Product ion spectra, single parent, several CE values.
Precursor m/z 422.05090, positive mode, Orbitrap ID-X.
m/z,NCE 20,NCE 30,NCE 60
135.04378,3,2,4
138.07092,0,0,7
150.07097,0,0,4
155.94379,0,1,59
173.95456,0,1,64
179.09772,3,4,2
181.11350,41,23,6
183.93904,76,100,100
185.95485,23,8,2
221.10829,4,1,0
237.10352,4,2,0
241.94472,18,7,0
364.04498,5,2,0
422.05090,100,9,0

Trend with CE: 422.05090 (C18H18BrFN3O3+) dominant early, 183.93904 (C6H3BrNO+) dominant late.
{"adduct": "[M+H]+", "formula": "C18H17BrFN3O3", "smiles": "O(CC(=O)N1CCN(c2ccc(F)cc2)CC1)C(=O)c1cncc(Br)c1"}
